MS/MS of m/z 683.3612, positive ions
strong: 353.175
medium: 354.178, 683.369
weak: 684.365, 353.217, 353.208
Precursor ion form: [2M+Na]+. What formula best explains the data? C18H23FN4O. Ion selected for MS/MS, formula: C36H46F2N8NaO2+. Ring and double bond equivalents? 9. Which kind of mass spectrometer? Bruker timsTOF Pro 2. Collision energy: 20 eV. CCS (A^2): 236.3.
